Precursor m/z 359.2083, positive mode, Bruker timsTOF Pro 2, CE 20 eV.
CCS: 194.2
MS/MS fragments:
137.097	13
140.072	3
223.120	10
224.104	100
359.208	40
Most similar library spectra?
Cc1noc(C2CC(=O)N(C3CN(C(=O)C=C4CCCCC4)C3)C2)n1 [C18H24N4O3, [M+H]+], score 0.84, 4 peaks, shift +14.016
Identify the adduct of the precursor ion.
[M+H]+
Candidate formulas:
C19H26N4O3 (+1.5 ppm), C19H34O2S2 (+2.8 ppm), C11H27FN6O6 (+9.5 ppm), C17H33F3S2 (+9.6 ppm); 45 CHNOPSFCl formulas within 10 ppm
State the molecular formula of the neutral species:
C19H26N4O3
Parent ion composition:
C19H27N4O3+
What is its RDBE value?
9
In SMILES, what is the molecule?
Cc1noc(C2CC(=O)N(C3CN(C(=O)C=C4CCC(C)CC4)C3)C2)n1
